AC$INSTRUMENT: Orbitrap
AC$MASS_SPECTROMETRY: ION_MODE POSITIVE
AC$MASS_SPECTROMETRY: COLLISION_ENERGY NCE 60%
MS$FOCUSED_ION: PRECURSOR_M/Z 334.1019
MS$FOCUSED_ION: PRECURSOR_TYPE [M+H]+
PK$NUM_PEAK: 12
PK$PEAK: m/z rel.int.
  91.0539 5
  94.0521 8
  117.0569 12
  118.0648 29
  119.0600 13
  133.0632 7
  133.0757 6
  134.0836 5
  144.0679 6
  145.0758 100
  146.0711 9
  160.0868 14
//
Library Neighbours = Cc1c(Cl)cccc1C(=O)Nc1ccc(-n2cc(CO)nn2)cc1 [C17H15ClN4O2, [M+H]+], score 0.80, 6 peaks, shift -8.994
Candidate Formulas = C16H16FN3O2S (-0.3 ppm), C15H18ClF2NO3 (+0.9 ppm), C11H19F3NO5P (-2.0 ppm); 36 CHNOPSFCl formulas within 5 ppm
Formula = C16H16FN3O2S
Fragments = 160.0868 C9H10N3+; 146.0711 C8H8N3+; 145.0758 C9H9N2+; 133.0632 C7H7N3+; 119.0600 C7H7N2+; 118.0648 C8H8N+; 117.0569 C8H7N+; 94.0521 C5H6N2+
Groups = sulfonamide; benzene ring; pyrrolidine; pyrimidine; aryl fluoride
Smiles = Cc1cc(S(=O)(=O)N2C3CCC2c2cncnc2C3)ccc1F
